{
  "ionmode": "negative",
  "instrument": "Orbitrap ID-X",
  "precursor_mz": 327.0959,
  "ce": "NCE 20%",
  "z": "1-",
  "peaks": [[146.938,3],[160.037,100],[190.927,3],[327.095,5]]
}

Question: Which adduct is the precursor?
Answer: [M-H]-
Question: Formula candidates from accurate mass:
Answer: C13H12N8O3 (-0.2 ppm), C15H15F3N2O3 (-0.9 ppm), C18H17FN2OS (-4.2 ppm), C15H18ClF5 (+4.4 ppm); 38 CHNOPSFCl formulas within 5 ppm
Question: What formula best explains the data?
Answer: C15H15F3N2O3
Question: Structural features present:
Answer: methoxy, urea, benzene ring, furan, trifluoromethyl
Question: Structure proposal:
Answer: COC(CNC(=O)Nc1ccccc1C(F)(F)F)c1ccco1
